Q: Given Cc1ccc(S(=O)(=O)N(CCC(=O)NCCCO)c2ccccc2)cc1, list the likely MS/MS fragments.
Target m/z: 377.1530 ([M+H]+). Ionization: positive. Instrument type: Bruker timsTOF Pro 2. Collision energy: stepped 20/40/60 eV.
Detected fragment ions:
• {73.0526, 12}
• {77.0388, 5}
• {91.0548, 5}
• {100.0762, 3}
• {106.0658, 100}
• {117.0792, 11}
• {118.0659, 4}
• {119.0735, 6}
• {222.1369, 99}
• {260.0737, 5}
• {359.1428, 6}
• {377.1532, 13}
Ion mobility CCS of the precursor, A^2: 186.3
